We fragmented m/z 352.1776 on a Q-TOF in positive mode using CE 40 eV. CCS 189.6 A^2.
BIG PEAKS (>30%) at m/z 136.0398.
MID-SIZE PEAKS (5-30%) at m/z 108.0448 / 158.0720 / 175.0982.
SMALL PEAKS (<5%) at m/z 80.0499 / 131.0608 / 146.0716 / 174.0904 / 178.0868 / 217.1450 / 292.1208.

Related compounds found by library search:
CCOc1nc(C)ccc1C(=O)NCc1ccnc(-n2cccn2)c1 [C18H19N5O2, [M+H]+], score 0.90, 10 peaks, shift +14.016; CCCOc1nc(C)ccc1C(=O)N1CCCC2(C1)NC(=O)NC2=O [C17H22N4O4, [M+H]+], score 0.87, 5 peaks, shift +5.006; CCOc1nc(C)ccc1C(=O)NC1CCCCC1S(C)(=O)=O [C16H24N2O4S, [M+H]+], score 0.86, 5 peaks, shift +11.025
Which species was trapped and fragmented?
[M+H]+
Formulas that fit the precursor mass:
C16H30FNO2S2 (+0.4 ppm), C14H24F3N5S (-0.4 ppm), C16H22FN5O3 (-1.0 ppm), C19H21N5O2 (+2.3 ppm), C14H21F4N5O (+6.0 ppm); 40 CHNOPSFCl formulas within 10 ppm
Which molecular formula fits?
C19H21N5O2
What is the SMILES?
CCCOc1nc(C)ccc1C(=O)NCc1ccnc(-n2cccn2)c1
